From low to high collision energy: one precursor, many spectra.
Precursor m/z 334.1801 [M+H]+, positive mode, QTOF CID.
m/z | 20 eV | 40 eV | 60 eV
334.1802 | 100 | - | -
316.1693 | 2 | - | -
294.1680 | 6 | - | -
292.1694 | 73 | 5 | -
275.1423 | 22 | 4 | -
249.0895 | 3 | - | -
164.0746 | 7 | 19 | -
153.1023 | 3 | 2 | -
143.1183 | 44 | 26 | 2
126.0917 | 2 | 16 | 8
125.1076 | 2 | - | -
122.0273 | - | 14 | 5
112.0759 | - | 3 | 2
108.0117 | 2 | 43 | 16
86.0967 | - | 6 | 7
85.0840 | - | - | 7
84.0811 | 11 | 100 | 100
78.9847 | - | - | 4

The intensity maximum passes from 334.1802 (C14H28N3O4S+) at low energy to 84.0811 (C5H10N+) at high energy.
Which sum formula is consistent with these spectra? C14H27N3O4S. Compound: N-[1-(2-methanesulfonamido-4-methylpentanoyl)piperidin-3-yl]acetamide. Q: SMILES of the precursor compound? CC(=O)NC1CCCN(C(=O)C(CC(C)C)NS(C)(=O)=O)C1.
